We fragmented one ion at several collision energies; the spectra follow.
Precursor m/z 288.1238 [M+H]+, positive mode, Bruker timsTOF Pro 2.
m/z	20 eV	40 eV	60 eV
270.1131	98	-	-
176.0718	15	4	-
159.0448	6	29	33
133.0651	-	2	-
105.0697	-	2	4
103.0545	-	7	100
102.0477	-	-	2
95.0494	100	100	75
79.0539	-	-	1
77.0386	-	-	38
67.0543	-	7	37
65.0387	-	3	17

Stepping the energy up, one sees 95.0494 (C6H7O+) lose its lead to 103.0545 (C8H7+).
fragments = 270.1131 C16H16NO3+, 176.0718 C10H10NO2+, 159.0448 C10H7O2+, 103.0545 C8H7+, 95.0494 C6H7O+, 77.0386 C6H5+, 67.0543 C5H7+, 65.0387 C5H5+
formula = C16H17NO4
smiles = Cc1ccc2oc(C(=O)NC3CCCC3C(=O)O)cc2c1
